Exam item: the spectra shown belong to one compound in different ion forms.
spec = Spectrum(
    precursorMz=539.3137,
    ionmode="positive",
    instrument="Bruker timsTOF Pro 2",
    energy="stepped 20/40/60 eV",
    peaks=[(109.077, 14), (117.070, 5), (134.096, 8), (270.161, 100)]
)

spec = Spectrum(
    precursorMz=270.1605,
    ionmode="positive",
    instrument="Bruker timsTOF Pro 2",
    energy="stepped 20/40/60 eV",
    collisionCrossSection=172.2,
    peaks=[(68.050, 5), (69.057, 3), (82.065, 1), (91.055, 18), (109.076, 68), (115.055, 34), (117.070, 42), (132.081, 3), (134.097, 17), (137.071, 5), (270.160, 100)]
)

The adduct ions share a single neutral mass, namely 269.1532 from 539.3137 as [2M+H]+, 269.1532 from 270.1605 as [M+H]+.
formula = C16H19N3O
fragments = from the [M+H]+ precursor, 134.097 C9H12N+, 117.070 C9H9+, 115.055 C9H7+, 109.076 C6H9N2+, 91.055 C7H7+
smiles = Cc1n[nH]c(C)c1CC(=O)N1Cc2ccccc2C1C
name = 2-(3,5-dimethyl-1H-pyrazol-4-yl)-1-(1-methyl-2,3-dihydro-1H-isoindol-2-yl)ethan-1-one
